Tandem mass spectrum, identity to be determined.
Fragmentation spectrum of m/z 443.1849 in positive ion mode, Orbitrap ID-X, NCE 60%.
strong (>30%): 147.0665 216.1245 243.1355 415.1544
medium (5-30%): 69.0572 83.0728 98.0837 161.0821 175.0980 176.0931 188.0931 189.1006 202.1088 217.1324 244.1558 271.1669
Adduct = [M+H]+
Fragments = 415.1544 C19H23N6O3S+; 271.1669 C14H19N6+; 243.1355 C12H15N6+; 216.1245 C11H14N5+; 202.1088 C10H12N5+; 188.0931 C9H10N5+; 175.0980 C9H11N4+; 147.0665 C7H7N4+
Formula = C21H26N6O3S
Smiles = COc1ccccc1S(=O)(=O)N1CCCN(c2ccc3nnc(C4CCC4)n3n2)CC1
